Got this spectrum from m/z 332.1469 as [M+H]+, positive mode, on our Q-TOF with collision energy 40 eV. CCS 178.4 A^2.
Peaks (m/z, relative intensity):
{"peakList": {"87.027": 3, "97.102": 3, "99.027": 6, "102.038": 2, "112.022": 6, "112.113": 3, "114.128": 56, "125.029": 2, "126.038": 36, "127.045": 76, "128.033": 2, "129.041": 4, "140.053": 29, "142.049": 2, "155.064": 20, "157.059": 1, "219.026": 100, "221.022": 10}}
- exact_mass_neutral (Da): 331.1388
- Assigned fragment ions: 219.026 C7H11N2O2S2+, 155.064 C7H11N2S+, 140.053 C7H10NS+, 127.045 C6H9NS+, 126.038 C6H8NS+, 114.128 C7H16N+, 112.022 C5H6NS+
- Predicted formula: C14H25N3O2S2
- Equivalents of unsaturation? 4
- SMILES: CCc1cnc(CCNS(=O)(=O)N2CC(C)CC(C)C2)s1
